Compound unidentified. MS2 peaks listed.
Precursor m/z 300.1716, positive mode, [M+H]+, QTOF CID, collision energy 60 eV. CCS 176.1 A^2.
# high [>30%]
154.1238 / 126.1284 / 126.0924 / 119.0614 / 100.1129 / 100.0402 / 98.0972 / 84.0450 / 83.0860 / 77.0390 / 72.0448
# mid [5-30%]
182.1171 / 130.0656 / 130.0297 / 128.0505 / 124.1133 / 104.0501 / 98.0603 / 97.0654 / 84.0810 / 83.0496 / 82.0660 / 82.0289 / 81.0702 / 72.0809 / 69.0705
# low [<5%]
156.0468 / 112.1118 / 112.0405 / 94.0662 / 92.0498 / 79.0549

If [M+H]+ is correct, the neutral compound is 300.1716 - 1.0073 = 299.1643 Da.
22 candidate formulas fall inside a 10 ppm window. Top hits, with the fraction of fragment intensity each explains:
C14H22FN3O3 -0.7 ppm, 97%
C15H26NO3P -2.4 ppm, 92%
C17H21N3O2 +3.2 ppm, 100%
C14H25N3O2S -8.1 ppm, 96%
Result: C17H21N3O2 explains the most MS/MS signal at +3.2 ppm, RDBE 9.
Explained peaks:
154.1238 C9H16NO+, loss of C8H6N2O
126.1284 C8H16N+, loss of C9H6N2O2
126.0924 C7H12NO+, loss of C10H10N2O
119.0614 C7H7N2+, loss of C10H15NO2
100.1129 C6H14N+, loss of C11H8N2O2
98.0972 C6H12N+, loss of C11H10N2O2
83.0860 C6H11+, loss of C11H11N3O2
77.0390 C6H5+, loss of C11H17N3O2; phenyl
72.0448 C3H6NO+, loss of C14H16N2O
The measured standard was 1-(3,3-dimethylpyrrolidin-1-yl)-3-(3-phenyl-1,2,4-oxadiazol-5-yl)propan-1-one (C17H21N3O2), SMILES c1(CCC(=O)N2CCC(C)(C)C2)nc(-c2ccccc2)no1.
